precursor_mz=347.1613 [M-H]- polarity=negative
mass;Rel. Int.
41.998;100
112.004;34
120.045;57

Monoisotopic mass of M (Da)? 348.1685. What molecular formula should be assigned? C18H24N2O5. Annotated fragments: 120.045 C7H6NO-; 112.004 C4H2NO3-; 41.998 CNO-. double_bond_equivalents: 8. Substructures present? ester; amide; methoxy; carbamate; benzene ring; pyrrolidine. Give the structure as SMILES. COC(=O)C1CC(NC(=O)c2ccccc2)CN1C(=O)OC(C)(C)C. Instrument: Orbitrap ID-X. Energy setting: NCE 60.
